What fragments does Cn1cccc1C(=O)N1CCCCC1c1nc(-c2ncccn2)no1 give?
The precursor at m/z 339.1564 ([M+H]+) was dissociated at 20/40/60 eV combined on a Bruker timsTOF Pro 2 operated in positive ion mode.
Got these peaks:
**+++ over 30%** 108.0449
**++ 5 to 30%** 80.0495; 191.1189
**+ up to 5%** 230.1049
Collision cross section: 177.0
